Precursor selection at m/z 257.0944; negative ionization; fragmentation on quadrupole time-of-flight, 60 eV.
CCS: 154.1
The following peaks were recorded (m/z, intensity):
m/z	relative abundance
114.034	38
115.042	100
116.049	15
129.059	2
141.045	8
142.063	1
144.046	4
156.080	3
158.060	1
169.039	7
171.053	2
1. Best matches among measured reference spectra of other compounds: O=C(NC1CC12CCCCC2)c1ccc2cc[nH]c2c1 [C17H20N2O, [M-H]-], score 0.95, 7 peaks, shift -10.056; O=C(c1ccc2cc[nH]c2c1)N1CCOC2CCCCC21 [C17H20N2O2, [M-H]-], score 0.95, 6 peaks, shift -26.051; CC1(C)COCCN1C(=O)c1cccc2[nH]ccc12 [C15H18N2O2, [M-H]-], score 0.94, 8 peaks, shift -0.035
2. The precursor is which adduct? [M-H]-
3. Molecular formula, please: C14H14N2O3
4. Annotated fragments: 144.046 C9H6NO-, 141.045 C9H5N2-, 116.049 C8H6N-, 114.034 C8H4N-
5. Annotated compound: 2-[N-cyclopropyl-1-(1H-indol-4-yl)formamido]acetic acid
6. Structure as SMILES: O=C(O)CN(C(=O)c1cccc2[nH]ccc12)C1CC1
